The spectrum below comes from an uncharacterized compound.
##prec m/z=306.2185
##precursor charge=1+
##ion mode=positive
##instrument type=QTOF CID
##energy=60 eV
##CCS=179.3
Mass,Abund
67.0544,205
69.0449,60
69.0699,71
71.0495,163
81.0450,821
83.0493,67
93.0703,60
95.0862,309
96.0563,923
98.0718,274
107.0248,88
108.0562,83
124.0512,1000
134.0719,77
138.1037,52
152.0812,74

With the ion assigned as [M+H]+, the free molecule has mass 306.2185 - 1.0073 = 305.2112.
10 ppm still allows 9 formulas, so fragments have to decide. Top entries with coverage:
C10H27N9S +0.7 ppm, 69%
C17H27N3O2 +2.9 ppm, 100%
C10H24FN9O +8.0 ppm, 71%
Highest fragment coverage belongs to C17H27N3O2, which deviates by +2.9 ppm and has RDBE 6.
Annotated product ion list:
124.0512 C5H6N3O+, loss of C12H22O
98.0718 C4H8N3+, loss of C13H20O2
96.0563 C4H6N3+, loss of C13H22O2
95.0862 C7H11+, loss of C10H17N3O2
81.0450 C4H5N2+, loss of C13H23NO2
71.0495 C4H7O+, loss of C13H21N3O
67.0544 C5H7+, loss of C12H21N3O2
Here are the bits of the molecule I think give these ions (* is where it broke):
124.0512 *C(=O)Nc1cnn(*)c1C
98.0718 *Nc1cnn(*)c1C
96.0563 *Nc1cnn(*)c1C
81.0450 *c1cnn(*)c1C
Pretty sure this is CCC1OCCCC1C(=O)Nc1cnn(C2CCCC2)c1C - formula checks out as C17H27N3O2.
